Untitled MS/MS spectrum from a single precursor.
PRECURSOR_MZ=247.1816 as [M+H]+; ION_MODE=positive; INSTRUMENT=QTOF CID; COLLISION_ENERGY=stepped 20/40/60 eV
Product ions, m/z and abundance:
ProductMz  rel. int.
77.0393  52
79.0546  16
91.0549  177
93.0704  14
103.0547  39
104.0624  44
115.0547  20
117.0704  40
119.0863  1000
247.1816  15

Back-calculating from [M+H]+, 247.1816 - 1.0073 yields a neutral mass of 246.1743 Da.
5 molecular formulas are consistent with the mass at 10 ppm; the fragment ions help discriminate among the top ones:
C12H23FN2O2 -0.1 ppm, 0%
C13H27O2P -2.2 ppm, 0%
C14H27ClO -2.9 ppm, 0%
C15H22N2O +4.5 ppm, 100%
C12H26N2OS -9.2 ppm, 0%
Scoring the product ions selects C15H22N2O (mass error +4.5 ppm, RDBE 6).
Annotated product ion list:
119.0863 C9H11+, loss of C6H12N2O
117.0704 C9H9+, loss of C6H14N2O
104.0624 C8H8+, loss of C7H15N2O
91.0549 C7H7+, loss of C8H16N2O; benzyl/tropylium
77.0393 C6H5+, loss of C9H18N2O; phenyl
Bond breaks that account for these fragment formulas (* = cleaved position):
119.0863 *Cc1ccc(C)cc1C
117.0704 *Cc1ccc(C)cc1C
104.0624 *c1ccc(C)cc1C
Formula C15H22N2O - structure Cc1ccc(CNC2CCCCNC2=O)c(C)c1.
